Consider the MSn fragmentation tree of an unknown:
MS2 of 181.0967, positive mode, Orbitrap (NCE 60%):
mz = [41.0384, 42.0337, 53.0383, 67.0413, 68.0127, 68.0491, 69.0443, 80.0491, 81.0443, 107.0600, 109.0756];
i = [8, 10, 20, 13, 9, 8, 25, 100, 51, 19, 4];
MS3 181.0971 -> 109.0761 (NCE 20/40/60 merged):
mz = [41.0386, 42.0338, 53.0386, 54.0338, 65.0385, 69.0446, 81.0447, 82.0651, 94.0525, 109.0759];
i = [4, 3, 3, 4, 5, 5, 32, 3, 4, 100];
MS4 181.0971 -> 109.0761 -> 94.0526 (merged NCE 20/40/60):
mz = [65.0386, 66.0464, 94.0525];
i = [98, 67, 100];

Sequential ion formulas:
C9H13N2O2+ -(C3H4O2)-> C6H9N2+ -(CH3)-> C5H6N2+
1. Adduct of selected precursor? [M+H]+
2. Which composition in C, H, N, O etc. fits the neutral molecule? C9H12N2O2
3. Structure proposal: CCn1ncc(C(=O)O)c1C1CC1
4. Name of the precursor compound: 5-cyclopropyl-1-ethyl-1H-pyrazole-4-carboxylic acid
